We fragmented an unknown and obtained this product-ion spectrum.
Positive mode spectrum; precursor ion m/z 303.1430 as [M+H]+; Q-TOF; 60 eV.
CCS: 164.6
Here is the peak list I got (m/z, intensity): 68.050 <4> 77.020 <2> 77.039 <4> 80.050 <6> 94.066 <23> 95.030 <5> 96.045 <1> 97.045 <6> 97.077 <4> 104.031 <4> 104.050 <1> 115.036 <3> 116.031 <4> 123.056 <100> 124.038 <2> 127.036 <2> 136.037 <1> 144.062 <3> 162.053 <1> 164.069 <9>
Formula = C13H17F3N4O
Smiles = Cc1cnn(C)c1C(=O)NCC12CNCC1(C(F)(F)F)C2
